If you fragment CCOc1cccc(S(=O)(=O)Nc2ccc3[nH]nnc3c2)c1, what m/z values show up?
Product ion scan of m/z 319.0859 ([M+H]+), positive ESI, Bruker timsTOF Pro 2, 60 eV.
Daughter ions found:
dominant [over 30%]: m/z 134.0593 / 105.0455 / 107.0486 [C7H7O+] / 79.0424
intermediate [5 to 30%]: m/z 78.0345
minor [up to 5%]: m/z 80.0507
